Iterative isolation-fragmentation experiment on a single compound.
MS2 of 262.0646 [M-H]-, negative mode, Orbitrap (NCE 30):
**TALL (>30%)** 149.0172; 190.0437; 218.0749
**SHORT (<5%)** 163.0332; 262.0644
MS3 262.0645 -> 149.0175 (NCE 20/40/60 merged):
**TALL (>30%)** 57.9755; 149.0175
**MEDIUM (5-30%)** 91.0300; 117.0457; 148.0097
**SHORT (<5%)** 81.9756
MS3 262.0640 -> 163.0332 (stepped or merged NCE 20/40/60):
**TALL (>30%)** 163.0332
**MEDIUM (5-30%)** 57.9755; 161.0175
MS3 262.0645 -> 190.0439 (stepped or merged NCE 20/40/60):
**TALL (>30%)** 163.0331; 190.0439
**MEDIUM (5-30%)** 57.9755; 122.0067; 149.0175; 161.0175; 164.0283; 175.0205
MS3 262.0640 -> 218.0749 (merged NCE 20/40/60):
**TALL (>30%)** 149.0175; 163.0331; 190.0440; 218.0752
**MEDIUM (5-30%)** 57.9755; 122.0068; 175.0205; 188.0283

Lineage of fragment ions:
C12H12N3O2S- -(C5H7NO2)-> C7H5N2S-
C12H12N3O2S- -(C4H5NO2)-> C8H7N2S-
C12H12N3O2S- -(C3H4O2)-> C9H8N3S-
C12H12N3O2S- -(CO2)-> C11H12N3S-
formula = C12H13N3O2S
smiles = c12ncnc(N3CCCC3C(=O)O)c1cc(C)s2
